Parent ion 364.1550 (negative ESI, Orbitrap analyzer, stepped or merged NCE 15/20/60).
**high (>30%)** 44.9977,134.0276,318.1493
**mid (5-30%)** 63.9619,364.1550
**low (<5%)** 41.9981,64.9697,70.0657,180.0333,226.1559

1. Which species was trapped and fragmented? [M+HCOO]-
2. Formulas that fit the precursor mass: C13H25N3O4S (+0.7 ppm), C16H22ClN5 (+1.3 ppm), C21H21NO2 (-1.4 ppm), C12H23FN5O2P (-1.7 ppm), C13H23ClFN5O (-2.3 ppm); 16 CHNOPSFCl formulas within 5 ppm
3. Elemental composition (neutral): C13H25N3O4S
4. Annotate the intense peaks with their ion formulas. 318.1493 C13H24N3O4S-, 134.0276 C4H8NO2S-, 64.9697 HO2S-, 63.9619 O2S-, 41.9981 CNO-
5. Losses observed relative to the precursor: CH2O2 (formic acid from the adduct) to 318.1493
6. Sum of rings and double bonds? 3
7. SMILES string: CC1(C)COCCN1CCNC(=O)N1CCS(=O)(=O)CC1
